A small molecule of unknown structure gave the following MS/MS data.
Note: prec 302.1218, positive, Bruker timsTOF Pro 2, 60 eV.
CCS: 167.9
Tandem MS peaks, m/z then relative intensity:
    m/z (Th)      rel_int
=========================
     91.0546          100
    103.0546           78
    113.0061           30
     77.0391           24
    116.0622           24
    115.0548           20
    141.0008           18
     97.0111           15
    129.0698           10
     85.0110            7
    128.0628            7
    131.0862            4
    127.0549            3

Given [M+H]+, one obtains M = 302.1218 - 1.0073 = 301.1145 Da.
Taking C17H19NO2S from the 35 candidates at 10 ppm (+2.9 ppm error, RDBE 9).
How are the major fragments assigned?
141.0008 C6H5O2S+, loss of C11H15N
129.0698 C10H9+, loss of C7H11NO2S
116.0622 C9H8+, loss of C8H12NO2S
115.0548 C9H7+, loss of C8H13NO2S
113.0061 C5H5OS+, loss of C12H15NO
103.0546 C8H7+, loss of C9H13NO2S
97.0111 C5H5S+, loss of C12H15NO2
91.0546 C7H7+, loss of C10H13NO2S
77.0391 C6H5+, loss of C11H15NO2S; phenyl
The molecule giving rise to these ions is CN(Cc1ccc(C(=O)O)s1)CC1(c2ccccc2)CC1 (C17H19NO2S).
